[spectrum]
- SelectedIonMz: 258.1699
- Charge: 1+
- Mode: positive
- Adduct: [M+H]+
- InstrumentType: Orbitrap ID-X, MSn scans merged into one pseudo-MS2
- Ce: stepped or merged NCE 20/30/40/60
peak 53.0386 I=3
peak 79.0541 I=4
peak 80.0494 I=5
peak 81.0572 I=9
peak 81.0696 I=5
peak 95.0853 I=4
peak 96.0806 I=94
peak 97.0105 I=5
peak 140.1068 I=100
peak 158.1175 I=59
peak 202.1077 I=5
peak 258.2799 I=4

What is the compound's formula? C13H23NO4
Substructure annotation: carboxylic acid, carbamate, piperidine
Write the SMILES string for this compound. O=C(OC(C)(C)C)N1CCCC(CCC(=O)O)C1
